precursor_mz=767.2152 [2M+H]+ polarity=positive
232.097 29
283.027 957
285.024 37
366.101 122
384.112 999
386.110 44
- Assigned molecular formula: C20H18ClN3O3
- Annotate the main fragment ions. 384.112 C20H19ClN3O3+; 366.101 C20H17ClN3O2+; 283.027 C15H8ClN2O2+
- Proposed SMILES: CC1(O)CCN(C(=O)c2ccccc2-c2nc(-c3cccc(Cl)c3)no2)C1
- Compound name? 1-{2-[3-(3-chlorophenyl)-1,2,4-oxadiazol-5-yl]benzoyl}-3-methylpyrrolidin-3-ol
- Instrument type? Bruker timsTOF Pro 2
- Energy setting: 40 eV
- CCS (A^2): 258.9
